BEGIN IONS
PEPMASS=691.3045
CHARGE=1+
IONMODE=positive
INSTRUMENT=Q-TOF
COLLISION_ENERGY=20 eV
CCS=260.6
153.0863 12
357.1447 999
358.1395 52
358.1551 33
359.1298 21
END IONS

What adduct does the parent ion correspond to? [2M+Na]+
Molecular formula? C15H22N6OS
Which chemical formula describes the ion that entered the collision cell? C30H44N12NaO2S2+
What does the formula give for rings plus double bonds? 8
What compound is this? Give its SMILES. Cc1cc(C)n(CC2CCCN2CC(=O)Nc2nnc(C)s2)n1
